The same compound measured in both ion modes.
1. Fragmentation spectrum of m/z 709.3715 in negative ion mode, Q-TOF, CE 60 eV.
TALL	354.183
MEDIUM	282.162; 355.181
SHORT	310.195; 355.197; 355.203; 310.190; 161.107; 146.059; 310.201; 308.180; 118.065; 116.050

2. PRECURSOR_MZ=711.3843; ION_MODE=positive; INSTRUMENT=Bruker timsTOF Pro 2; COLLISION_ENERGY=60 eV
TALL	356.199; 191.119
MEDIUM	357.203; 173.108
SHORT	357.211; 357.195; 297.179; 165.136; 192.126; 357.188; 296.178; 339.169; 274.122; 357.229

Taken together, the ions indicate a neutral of 355.1894 from 709.3715 as [2M-H]-; 355.1885 from 711.3843 as [2M+H]+.
Chemical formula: C20H25N3O3
Fragmentation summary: from the [2M-H]- precursor, 354.183 C20H24N3O3-; 310.195 C19H24N3O-; 282.162 C17H20N3O-
Top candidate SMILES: Cn1cc(C(=O)Nc2ccc(CCC(=O)O)cc2)c(C2CCCCC2)n1
